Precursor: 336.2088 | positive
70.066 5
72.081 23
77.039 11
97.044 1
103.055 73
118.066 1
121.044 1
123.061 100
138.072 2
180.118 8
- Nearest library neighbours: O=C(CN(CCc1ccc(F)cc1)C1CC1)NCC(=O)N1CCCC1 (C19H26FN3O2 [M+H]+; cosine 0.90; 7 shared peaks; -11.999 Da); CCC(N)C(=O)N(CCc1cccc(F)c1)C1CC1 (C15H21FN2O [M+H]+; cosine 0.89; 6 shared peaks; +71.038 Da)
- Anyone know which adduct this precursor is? [M+H]+
- If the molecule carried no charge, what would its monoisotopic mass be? 335.2009
- Give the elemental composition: C18H26FN3O2
- Identify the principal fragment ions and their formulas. 180.118 C11H15FN+; 123.061 C8H8F+; 103.055 C8H7+; 77.039 C6H5+; 72.081 C4H10N+; 70.066 C4H8N+
- Structure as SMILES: CC(C)C(N)C(=O)NCC(=O)N(CCc1cccc(F)c1)C1CC1
- Which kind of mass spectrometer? Bruker timsTOF Pro 2
- Collision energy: 60 eV
- Collision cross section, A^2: 173.4
